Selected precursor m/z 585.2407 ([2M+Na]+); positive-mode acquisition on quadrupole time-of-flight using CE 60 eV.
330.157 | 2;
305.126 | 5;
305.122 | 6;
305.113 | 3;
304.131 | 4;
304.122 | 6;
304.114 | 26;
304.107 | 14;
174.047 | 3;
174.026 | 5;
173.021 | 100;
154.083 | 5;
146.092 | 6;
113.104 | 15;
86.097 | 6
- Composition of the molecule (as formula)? C14H19NO5
- Does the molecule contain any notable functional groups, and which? amide; phenol; alcohol; methoxy; benzene ring
- Resolved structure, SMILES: COc1cccc(C(=O)NCC2(O)CCOC2C)c1O
